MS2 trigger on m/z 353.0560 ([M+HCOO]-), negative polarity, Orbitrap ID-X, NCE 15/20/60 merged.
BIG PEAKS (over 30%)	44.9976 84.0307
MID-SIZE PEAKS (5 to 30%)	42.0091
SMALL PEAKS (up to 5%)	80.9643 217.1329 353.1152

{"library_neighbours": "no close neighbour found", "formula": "C12H10ClFN6O", "precursor_ion": "C13H11ClFN6O3-", "smiles": "c1(F)ccc(-c2ccc(CNn3nnnc3N)o2)cc1Cl"}
